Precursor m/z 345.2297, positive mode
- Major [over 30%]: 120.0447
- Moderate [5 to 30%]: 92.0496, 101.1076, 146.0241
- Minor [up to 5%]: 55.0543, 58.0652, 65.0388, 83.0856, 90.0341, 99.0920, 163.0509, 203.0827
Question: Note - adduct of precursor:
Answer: [M+H]+
Question: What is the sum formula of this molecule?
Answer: C19H28N4O2
Question: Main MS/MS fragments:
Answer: 163.0509 C8H7N2O2+, 146.0241 C8H4NO2+, 120.0447 C7H6NO+, 101.1076 C5H13N2+, 92.0496 C6H6N+
Question: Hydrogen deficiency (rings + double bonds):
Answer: 8
Question: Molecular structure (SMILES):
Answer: CN1CCN(C(=O)c2ccccc2NC(=O)NC2CCCCC2)CC1
Question: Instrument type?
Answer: Orbitrap ID-X
Question: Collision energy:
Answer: 60% (normalized)
